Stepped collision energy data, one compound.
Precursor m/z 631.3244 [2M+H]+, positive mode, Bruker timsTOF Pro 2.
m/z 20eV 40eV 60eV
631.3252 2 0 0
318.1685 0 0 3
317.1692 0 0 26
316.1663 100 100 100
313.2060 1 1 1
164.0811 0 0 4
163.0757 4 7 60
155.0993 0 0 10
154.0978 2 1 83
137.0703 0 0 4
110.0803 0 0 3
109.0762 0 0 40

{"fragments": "316.1663 C17H22N3O3+, 163.0757 C10H11O2+, 154.0978 C7H12N3O+, 109.0762 C6H9N2+", "formula": "C17H21N3O3", "smiles": "c1(C)n[nH]c(C)c1CC(=O)NC(C)(C)c1ccc2c(c1)OCO2"}
